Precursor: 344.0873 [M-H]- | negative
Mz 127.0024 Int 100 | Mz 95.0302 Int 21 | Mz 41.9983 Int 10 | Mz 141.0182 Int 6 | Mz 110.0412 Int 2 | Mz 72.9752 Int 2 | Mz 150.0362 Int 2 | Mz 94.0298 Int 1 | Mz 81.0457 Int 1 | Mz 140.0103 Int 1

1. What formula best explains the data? C17H16FN3O2S
2. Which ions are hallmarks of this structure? 41.9983 = cyanate
3. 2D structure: Cn1nccc1-c1ccc(CNC(=O)CSc2ccc(F)cc2)o1
4. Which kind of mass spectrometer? Orbitrap ID-X
5. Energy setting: NCE 60
